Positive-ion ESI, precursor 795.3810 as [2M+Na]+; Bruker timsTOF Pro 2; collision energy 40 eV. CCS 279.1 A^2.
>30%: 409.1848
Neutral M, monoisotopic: 386.1954. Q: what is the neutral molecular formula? C20H26N4O4. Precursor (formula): C40H52N8NaO8+. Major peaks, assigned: 409.1848 C20H26N4NaO4+.
